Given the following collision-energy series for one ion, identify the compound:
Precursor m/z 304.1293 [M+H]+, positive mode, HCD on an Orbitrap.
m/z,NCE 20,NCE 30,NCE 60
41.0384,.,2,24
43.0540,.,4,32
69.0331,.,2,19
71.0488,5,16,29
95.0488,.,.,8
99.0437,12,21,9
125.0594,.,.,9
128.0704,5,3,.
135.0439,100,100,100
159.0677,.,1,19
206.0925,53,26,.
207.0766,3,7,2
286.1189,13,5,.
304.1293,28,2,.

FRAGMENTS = 286.1189 C15H16N3O3+; 206.0925 C10H12N3O2+; 99.0437 C5H7O2+; 71.0488 C4H7O+; 69.0331 C4H5O+; 43.0540 C3H7+; 41.0384 C3H5+
FORMULA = C15H17N3O4
SMILES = C1CC(C(=O)NCc2noc(-c3ccc(OC)cc3)n2)CO1
NAME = N-{[5-(4-METHOXYPHENYL)-1,2,4-OXADIAZOL-3-YL]METHYL}OXOLANE-3-CARBOXAMIDE
